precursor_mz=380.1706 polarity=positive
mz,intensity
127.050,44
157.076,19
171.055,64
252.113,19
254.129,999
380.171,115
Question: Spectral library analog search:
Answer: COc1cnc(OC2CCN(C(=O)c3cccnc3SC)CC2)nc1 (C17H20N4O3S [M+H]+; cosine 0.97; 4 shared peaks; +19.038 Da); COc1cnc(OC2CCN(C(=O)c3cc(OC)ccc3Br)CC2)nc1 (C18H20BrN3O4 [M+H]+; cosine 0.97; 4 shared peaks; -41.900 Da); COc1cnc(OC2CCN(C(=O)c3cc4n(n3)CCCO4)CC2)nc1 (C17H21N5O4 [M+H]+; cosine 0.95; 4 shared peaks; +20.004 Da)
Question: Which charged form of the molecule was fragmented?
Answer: [M+H]+
Question: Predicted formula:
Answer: C20H21N5O3
Question: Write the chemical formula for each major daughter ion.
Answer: 254.129 C15H16N3O+; 171.055 C10H7N2O+; 127.050 C5H7N2O2+
Question: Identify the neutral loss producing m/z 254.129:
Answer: C5H6N2O2
Question: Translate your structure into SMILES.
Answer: COc1cnc(OC2CCN(C(=O)c3cccc(-n4cccn4)c3)CC2)nc1
Question: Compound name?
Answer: 5-methoxy-2-({1-[3-(1H-pyrazol-1-yl)benzoyl]piperidin-4-yl}oxy)pyrimidine
Question: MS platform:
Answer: Orbitrap ID-X
Question: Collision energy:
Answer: NCE 15
